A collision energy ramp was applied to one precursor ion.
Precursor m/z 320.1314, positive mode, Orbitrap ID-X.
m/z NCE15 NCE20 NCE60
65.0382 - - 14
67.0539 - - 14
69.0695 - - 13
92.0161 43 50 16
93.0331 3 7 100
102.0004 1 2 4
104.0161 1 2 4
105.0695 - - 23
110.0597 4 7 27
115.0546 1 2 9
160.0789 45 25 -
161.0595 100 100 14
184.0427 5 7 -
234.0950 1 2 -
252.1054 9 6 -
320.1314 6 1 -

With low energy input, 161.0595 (C10H9O2+) is the prominent product ion; with high energy input, 93.0331 (C6H5O+) is.
1. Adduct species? [M+H]+
2. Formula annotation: C17H21NO3S
3. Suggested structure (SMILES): O=C(CSC1CCCC1)NCC(c1ccco1)c1ccco1
